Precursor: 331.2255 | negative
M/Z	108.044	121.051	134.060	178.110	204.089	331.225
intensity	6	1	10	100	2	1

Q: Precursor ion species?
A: [M-H]-
Q: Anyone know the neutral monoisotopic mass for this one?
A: 332.2325
Q: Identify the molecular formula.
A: C17H28N6O
Q: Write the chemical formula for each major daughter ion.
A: 178.110 C8H12N5-, 134.060 C8H8NO-, 108.044 C6H6NO-
Q: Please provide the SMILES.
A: CC1(C)C(CNC(=O)Nc2cnc(N3CCNCC3)nc2)C1(C)C
Q: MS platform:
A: Bruker timsTOF Pro 2
Q: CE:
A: 40 eV
Q: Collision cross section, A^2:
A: 194.7
